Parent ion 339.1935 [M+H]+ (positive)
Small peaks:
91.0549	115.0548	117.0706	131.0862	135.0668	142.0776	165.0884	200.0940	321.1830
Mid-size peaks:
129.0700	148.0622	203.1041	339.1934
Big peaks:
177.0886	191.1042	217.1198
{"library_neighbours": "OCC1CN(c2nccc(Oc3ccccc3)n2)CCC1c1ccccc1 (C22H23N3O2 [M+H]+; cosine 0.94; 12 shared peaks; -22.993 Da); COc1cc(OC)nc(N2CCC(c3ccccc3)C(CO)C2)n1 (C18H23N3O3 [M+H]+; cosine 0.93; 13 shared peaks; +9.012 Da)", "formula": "C18H22N6O", "precursor_ion": "C18H23N6O+", "fragments": "217.1198 C10H13N6+, 191.1042 C8H11N6+, 177.0886 C7H9N6+, 148.0622 C6H6N5+, 129.0700 C10H9+", "diagnostic_ions": "91.0549 = benzyl/tropylium", "rdbe": "11", "groups": "alcohol, benzene ring, piperidine, pyrazole, pyrimidine", "smiles": "Cn1ncc2c(N)nc(N3CCC(c4ccccc4)C(CO)C3)nc21", "instrument": "Bruker timsTOF Pro 2", "collision_energy": "40 eV", "ccs": "183.4"}
